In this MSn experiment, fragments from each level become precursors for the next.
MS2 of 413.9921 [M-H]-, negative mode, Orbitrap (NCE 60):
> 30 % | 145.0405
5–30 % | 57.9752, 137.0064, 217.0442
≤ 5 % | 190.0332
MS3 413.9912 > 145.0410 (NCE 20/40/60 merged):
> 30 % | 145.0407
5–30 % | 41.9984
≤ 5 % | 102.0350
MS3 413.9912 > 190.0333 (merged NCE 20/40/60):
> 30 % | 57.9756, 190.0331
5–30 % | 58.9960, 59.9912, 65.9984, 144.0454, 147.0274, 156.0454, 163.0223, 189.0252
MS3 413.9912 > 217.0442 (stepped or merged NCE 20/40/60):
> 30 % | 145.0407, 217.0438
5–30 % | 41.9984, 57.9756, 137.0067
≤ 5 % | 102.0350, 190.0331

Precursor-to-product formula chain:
C18H13BrN3O2S- -(C7H4BrNO)-> C11H9N2OS-
FORMULA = C18H14BrN3O2S
SMILES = O=C(Cc1csc(NC(=O)c2ccccc2)n1)Nc1cccc(Br)c1
